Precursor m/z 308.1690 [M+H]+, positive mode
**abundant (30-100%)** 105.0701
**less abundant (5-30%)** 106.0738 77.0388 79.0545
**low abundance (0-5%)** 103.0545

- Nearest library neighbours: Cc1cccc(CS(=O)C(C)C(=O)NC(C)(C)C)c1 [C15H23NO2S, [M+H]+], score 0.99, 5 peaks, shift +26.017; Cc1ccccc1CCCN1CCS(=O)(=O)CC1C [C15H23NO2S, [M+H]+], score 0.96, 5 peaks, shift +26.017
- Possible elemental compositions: C17H25NO2S (+3.7 ppm), C12H26ClN5S (+6.4 ppm), C14H29NO2S2 (-7.3 ppm), C10H22FN7OS (+8.7 ppm), C14H21N5O3 (-8.8 ppm); 16 CHNOPSFCl formulas within 10 ppm
- Deduce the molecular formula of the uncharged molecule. C17H25NO2S
- Can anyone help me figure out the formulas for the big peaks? 105.0701 C8H9+; 103.0545 C8H7+; 79.0545 C6H7+; 77.0388 C6H5+
- Structural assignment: Cc1ccccc1CS(=O)C(C)C(=O)NC1CCCCC1
- Instrument: Bruker timsTOF Pro 2
- CE: 40 eV
- CCS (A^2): 173.6
